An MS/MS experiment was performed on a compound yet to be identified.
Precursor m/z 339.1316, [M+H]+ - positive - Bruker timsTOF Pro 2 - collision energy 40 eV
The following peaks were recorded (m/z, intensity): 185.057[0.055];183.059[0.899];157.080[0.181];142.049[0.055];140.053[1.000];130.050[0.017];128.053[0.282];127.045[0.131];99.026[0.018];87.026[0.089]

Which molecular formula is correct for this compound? C15H22N4OS2. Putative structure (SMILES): Cc1nc(C)c(CCNC(=O)NCCc2nc(C)c(C)s2)s1.
